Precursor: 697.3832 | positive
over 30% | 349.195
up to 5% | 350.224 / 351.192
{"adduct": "[2M+H]+", "formula": "C19H28N2O2S", "fragments": "349.195 C19H29N2O2S+", "instrument": "Bruker timsTOF Pro 2", "collision_energy": "20 eV", "ccs": "272.4"}
